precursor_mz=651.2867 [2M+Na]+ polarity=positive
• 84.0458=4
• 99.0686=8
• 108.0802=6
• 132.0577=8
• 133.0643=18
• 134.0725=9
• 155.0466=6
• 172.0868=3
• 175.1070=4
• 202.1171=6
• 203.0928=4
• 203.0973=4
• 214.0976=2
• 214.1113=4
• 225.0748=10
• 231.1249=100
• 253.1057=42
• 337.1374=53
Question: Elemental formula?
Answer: C15H18N6O2
Question: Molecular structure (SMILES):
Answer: Cc1noc(C2C(C)OCCN2Cc2cn3cccnc3n2)n1
Question: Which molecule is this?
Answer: (2R,3S)-4-({imidazo[1,2-a]pyrimidin-2-yl}methyl)-2-methyl-3-(3-methyl-1,2,4-oxadiazol-5-yl)morpholine
Question: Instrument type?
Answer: Bruker timsTOF Pro 2
Question: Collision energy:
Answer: 60 eV
Question: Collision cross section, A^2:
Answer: 230.4
